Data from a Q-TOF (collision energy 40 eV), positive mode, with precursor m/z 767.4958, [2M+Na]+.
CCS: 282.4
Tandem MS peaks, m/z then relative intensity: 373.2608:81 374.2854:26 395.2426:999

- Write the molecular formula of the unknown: C21H32N4O2
